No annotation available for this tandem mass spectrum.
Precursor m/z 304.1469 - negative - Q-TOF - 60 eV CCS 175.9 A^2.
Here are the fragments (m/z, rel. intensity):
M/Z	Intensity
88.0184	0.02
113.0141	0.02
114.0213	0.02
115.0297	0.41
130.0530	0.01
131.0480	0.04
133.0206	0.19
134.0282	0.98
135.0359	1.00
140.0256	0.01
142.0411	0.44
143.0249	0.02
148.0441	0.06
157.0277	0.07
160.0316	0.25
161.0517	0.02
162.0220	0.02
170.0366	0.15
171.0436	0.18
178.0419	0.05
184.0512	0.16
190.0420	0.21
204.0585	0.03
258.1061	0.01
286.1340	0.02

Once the [M-H]- adduct is accounted for, M = 304.1469 + 1.0073 = 305.1542 Da.
20 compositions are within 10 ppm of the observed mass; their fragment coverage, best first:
C16H20FN3O2 +0.7 ppm, 99%
C12H16FN9 +9.5 ppm, 85%
C17H24NO2P -0.9 ppm, 68%
C11H23N5O3S +6.6 ppm, 62%
Anyone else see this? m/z 286.1340 fits C16H17FN3O- from C16H20FN3O2 but nothing from C12H16FN9.
We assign C16H20FN3O2, which fits the MS/MS peaks best (+0.7 ppm; RDBE = 8).
Formulas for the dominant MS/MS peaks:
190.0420 C9H5FN3O-, loss of C7H14O
184.0512 C10H6N3O-, loss of C6H13FO
178.0419 C8H5FN3O-, loss of C8H14O
160.0316 C8H3FN3-, loss of C8H16O2
142.0411 C8H4N3-, loss of C8H15FO2
135.0359 C7H4FN2-, loss of C9H15NO2
134.0282 C7H3FN2-, loss of C9H16NO2
133.0206 C7H2FN2-, loss of C9H17NO2
115.0297 C7H3N2-, loss of C9H16FNO2
Fragments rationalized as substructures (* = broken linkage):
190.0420 *CNC(=O)c1ccc2[nH]cnc2c1F
184.0512 *CCNC(=O)c1ccc2[nH]cnc2c1*
178.0419 *NC(=O)c1ccc2[nH]cnc2c1F
135.0359 *c1ccc2[nH]cnc2c1F
Identified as O=C(NCCC1CCCCC1O)c1ccc2[nH]cnc2c1F (molecular formula C16H20FN3O2).
